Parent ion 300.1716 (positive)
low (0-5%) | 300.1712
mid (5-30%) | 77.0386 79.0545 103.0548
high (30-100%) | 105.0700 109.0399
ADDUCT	[M+H]+
NEUTRAL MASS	299.1634
FORMULA	C17H21N3O2
DIAGNOSTIC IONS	77.0386 = phenyl
SMILES	Cn1cc(C(=O)N(CCc2ccccc2)C2CCOC2)cn1
NAME	1-methyl-N-(oxolan-3-yl)-N-(2-phenylethyl)-1H-pyrazole-4-carboxamide
INSTRUMENT	Bruker timsTOF Pro 2
COLLISION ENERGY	40 eV
CCS	167.9
